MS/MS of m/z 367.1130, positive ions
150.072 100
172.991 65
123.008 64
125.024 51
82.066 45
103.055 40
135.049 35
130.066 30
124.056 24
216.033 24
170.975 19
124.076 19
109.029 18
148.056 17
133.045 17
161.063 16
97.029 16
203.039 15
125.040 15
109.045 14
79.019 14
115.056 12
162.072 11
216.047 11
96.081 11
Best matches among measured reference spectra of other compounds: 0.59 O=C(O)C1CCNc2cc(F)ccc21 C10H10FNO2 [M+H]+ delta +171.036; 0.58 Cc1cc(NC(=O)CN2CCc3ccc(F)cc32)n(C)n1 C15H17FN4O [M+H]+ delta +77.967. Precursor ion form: [M+H]+. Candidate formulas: C17H19FN2O4S (+2.1 ppm), C11H19ClF4N4O3 (-6.7 ppm), C11H18N4O10 (+9.4 ppm); 133 CHNOPSFCl formulas within 10 ppm. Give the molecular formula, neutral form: C17H19FN2O4S. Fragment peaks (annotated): 216.033 C8H10NO4S+, 172.991 C6H5O4S+, 150.072 C9H9FN+, 124.056 C7H7FN+, 82.066 C5H8N+. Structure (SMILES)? Cc1oc(C(=O)Nc2ccc(C3CC3)c(F)c2)cc1S(=O)(=O)N(C)C. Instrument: Bruker timsTOF Pro 2. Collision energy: 60 eV. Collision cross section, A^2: 192.5.
